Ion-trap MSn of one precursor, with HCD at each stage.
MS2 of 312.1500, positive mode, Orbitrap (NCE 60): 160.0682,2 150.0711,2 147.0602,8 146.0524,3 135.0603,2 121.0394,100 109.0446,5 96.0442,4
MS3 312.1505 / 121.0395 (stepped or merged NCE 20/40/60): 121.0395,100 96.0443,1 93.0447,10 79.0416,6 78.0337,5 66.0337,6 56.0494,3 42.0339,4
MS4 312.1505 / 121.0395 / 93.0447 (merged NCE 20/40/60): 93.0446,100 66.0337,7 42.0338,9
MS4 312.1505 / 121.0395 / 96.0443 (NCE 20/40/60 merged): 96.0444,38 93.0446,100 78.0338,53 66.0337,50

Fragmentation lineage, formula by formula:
C18H19FN3O+, minus C12H14FN gives C6H5N2O+, minus CO gives C5H5N2+
{"adduct": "[M+H]+", "formula": "C18H18FN3O", "smiles": "O=C(Nc1ccncc1)N1CCC(=Cc2ccccc2F)CC1"}
